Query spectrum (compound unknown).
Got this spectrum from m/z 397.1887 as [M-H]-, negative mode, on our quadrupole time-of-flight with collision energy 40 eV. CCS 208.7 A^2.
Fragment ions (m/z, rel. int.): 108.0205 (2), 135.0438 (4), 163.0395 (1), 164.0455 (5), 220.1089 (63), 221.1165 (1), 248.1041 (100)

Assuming [M-H]-, what neutral mass results? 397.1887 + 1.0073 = 398.1960 Da.
Against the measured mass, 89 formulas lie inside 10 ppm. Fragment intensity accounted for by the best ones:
C14H26N10O2S -0.3 ppm, 100%
C21H26N4O4 +1.4 ppm, 100%
C18H27FN4O5 -1.4 ppm, 100%
C19H31N2O5P -2.7 ppm, 100%
Tie-break: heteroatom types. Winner C21H26N4O4 (+1.4 ppm, RDBE 11); runner-up C14H26N10O2S needs more element kinds.
Annotated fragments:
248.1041 C12H14N3O3-, loss of C9H11NO
220.1089 C11H14N3O2-, loss of C10H11NO2
164.0455 C7H6N3O2-, loss of C14H19NO2
Identification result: 1-(2-methoxy-5-methylphenyl)-5-oxo-N-{1-[(oxolan-2-yl)methyl]-1H-pyrazol-4-yl}pyrrolidine-3-carboxamide (C21H26N4O4) with SMILES C1COC(Cn2cc(NC(=O)C3CC(=O)N(c4cc(C)ccc4OC)C3)cn2)C1.
